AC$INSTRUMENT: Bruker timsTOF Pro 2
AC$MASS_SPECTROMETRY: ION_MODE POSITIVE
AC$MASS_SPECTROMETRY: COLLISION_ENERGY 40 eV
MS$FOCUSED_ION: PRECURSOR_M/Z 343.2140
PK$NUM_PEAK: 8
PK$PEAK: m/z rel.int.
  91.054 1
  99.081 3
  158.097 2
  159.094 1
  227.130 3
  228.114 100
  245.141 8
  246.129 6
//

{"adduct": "[M+H]+", "formula": "C19H26N4O2", "smiles": "Cc1nc(C(=O)NC2(C)CCCOC2)nn1-c1ccccc1C(C)C"}
